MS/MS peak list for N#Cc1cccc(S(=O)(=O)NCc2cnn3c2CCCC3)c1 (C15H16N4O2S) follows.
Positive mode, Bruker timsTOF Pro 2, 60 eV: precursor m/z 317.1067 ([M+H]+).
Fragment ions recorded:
big peaks, over 30%	81.0451 / 102.0343 / 107.0610 / 135.0922 / 150.1032
mid-size peaks, 5 to 30%	121.0767 / 122.0738 / 123.0921
Collision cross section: 167.6
